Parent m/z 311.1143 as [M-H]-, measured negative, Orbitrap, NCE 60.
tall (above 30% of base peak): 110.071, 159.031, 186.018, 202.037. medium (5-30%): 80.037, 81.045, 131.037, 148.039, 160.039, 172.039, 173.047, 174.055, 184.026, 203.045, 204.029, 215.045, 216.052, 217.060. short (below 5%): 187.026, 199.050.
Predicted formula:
C16H16N4O3
Report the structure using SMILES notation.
COc1ccc2c(=O)c(C(=O)NCCc3cnc[nH]3)c[nH]c2c1
